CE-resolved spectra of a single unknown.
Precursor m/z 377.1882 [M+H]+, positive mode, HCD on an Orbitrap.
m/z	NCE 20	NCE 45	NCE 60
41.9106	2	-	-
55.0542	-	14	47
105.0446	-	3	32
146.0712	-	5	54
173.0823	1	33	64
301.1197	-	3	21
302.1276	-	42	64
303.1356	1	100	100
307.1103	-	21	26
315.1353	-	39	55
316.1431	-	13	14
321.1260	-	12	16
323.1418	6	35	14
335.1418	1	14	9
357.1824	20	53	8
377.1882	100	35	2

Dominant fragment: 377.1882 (C21H22FN6+) at low energy, 303.1356 (C17H15N6+) at high energy.
Formula: C21H21FN6
Smiles: Cc1c(F)c(Nc2ccc(-c3cn(C)cn3)cn2)cc2c1ncn2CC1CC1
